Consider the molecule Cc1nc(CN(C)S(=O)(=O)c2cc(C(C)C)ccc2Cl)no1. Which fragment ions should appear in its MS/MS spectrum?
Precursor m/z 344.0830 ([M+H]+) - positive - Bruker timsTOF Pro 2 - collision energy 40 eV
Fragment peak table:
- Low (<5%): 113.016 [C6H6Cl+]
- Mid (5-30%): 91.055 [C7H7+], 217.009 [C9H10ClO2S+]
- High (>30%): 115.055 [C9H7+], 117.070 [C9H9+], 125.016 [C7H6Cl+], 153.047 [C9H10Cl+], 181.053
Collision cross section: 177.9
